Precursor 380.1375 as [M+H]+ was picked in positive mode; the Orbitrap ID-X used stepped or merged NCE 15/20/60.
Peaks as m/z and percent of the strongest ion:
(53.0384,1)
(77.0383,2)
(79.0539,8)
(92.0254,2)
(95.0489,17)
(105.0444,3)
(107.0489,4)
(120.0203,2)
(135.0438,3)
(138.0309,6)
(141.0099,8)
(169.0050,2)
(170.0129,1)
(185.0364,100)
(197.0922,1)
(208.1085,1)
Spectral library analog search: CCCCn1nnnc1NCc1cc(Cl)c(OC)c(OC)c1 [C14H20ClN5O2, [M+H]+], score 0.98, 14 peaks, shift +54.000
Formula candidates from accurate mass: C17H14FN9O (-0.8 ppm), C18H22ClN3O4 (+0.9 ppm), C20H13N9 (+2.2 ppm), C16H18FN5O5 (+2.7 ppm); 54 CHNOPSFCl formulas within 5 ppm
Which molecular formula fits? C18H22ClN3O4
Output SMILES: COc1cc(CNC(=O)c2n[nH]c3c2CC(C)OC3C)cc(Cl)c1OC
